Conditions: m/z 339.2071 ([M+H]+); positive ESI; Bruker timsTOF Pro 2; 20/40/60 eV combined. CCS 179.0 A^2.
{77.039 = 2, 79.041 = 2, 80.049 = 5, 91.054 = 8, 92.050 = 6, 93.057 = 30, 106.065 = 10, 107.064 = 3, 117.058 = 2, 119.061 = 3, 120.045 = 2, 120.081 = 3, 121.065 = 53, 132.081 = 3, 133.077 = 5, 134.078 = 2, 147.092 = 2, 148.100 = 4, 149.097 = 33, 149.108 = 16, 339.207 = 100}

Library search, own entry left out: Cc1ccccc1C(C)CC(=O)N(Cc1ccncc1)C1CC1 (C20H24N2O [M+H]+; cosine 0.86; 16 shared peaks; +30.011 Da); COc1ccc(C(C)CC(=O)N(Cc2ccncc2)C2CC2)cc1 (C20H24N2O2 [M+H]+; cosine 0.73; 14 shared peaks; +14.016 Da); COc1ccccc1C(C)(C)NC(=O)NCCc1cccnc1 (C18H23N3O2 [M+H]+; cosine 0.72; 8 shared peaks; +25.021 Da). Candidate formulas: C21H26N2O2 (+1.2 ppm), C16H29F3N2S (-1.6 ppm), C15H32Cl2N4 (-1.7 ppm), C13H30N4O4S (+3.1 ppm); 30 CHNOPSFCl formulas within 10 ppm. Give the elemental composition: C21H26N2O2. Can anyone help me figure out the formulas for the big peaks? 149.108 C9H13N2+, 149.097 C10H13O+, 133.077 C8H9N2+, 121.065 C8H9O+, 93.057 C6H7N+, 92.050 C6H6N+, 91.054 C7H7+, 80.049 C5H6N+. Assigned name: N-cyclopropyl-3-(4-methoxyphenyl)-N-[(pyridin-4-yl)methyl]pentanamide. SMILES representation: CCC(CC(=O)N(Cc1ccncc1)C1CC1)c1ccc(OC)cc1.
